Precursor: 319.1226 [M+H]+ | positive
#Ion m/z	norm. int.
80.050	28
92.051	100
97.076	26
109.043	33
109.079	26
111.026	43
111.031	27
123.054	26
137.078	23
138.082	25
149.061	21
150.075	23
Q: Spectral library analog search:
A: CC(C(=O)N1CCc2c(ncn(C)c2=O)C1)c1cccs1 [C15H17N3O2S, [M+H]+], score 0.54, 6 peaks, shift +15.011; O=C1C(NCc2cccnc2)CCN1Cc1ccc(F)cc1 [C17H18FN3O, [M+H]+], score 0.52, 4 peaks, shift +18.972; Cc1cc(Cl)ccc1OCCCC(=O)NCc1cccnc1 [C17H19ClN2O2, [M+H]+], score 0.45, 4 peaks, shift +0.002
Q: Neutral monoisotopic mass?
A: 318.1150
Q: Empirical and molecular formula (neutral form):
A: C15H18N4O2S
Q: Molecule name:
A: 3-methyl-4-oxo-N-[2-(thiophen-3-yl)ethyl]-3H,4H,5H,6H,7H,8H-pyrido[3,4-d]pyrimidine-7-carboxamide
Q: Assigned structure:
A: Cn1cnc2c(c1=O)CCN(C(=O)NCCc1ccsc1)C2
Q: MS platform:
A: Bruker timsTOF Pro 2
Q: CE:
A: 60 eV
Q: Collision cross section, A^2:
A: 173.9
